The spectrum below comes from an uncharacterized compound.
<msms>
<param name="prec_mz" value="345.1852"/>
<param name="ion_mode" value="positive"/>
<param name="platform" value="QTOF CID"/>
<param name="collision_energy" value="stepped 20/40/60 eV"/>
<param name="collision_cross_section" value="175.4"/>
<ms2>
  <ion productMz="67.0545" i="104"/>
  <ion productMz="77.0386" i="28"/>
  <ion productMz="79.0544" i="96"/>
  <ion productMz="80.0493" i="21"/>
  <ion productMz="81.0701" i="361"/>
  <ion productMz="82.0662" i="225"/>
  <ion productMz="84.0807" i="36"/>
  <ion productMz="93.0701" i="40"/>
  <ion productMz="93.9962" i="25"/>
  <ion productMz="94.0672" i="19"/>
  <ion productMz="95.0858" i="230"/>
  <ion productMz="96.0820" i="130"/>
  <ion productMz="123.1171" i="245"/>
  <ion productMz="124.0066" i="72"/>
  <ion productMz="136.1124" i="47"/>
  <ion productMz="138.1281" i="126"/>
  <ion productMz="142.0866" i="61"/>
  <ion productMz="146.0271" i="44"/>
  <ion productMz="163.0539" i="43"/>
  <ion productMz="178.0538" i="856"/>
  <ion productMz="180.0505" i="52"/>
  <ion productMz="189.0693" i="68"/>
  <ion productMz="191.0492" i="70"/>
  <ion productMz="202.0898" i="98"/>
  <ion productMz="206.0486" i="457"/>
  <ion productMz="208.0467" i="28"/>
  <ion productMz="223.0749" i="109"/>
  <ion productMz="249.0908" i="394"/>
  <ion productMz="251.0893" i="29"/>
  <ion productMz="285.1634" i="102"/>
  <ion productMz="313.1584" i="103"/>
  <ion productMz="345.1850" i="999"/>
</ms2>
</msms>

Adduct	[M+H]+
Precursor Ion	C16H29N2O4S+
Formula	C16H28N2O4S
Rdbe	4
Smiles	COC(=O)C1CCN(S(=O)(=O)N2C(C)CC3CCCCC32)CC1
